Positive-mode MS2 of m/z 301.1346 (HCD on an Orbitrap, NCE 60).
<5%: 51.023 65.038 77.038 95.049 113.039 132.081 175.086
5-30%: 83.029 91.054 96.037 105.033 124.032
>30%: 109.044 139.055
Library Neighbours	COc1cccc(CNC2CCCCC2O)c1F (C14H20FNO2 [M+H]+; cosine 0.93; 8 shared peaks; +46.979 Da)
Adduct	[M+H]+
Neutral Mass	300.1274
Formula	C17H17FN2O2
Diagnostic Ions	109.044 = fluorobenzyl, 105.033 = benzoyl, 91.054 = benzyl/tropylium, 77.038 = phenyl
Smiles	COc1cccc(CNc2ccc3c(c2)C(=O)NCC3)c1F
